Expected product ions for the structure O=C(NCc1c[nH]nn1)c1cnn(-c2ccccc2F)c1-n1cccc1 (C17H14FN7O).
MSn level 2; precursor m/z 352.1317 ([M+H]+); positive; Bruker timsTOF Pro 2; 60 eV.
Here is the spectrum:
DOMINANT	159.035 [C9H4FN2+] 225.070 179.062 187.067 172.056
INTERMEDIATE	199.066 95.029 [C6H4F+] 206.071 [C13H8N3+] 105.045 187.031 [C10H4FN2O+] 134.040 224.063 [C13H7FN3+]
